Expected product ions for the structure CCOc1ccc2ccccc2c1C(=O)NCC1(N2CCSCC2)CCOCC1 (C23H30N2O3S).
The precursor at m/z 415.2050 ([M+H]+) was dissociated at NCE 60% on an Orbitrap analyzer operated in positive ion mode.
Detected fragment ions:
**BIG PEAKS** 171.0441 [C11H7O2+] 199.0753 [C13H11O2+]
**MID-SIZE PEAKS** 104.0526 [C4H10NS+] 181.0648 [C13H9O+]
**SMALL PEAKS** 143.0491 [C10H7O+] 171.0798
